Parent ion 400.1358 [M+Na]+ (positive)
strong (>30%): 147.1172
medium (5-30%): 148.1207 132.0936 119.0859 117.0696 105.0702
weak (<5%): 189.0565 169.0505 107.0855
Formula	C20H24FNO3S
Fragments	147.1172 C11H15+; 132.0936 C10H12+; 119.0859 C9H11+
Smiles	CC(C(=O)Nc1ccccc1F)S(=O)(=O)Cc1ccc(C(C)(C)C)cc1
Instrument	Bruker timsTOF Pro 2
Collision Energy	40 eV
Ccs	195.6
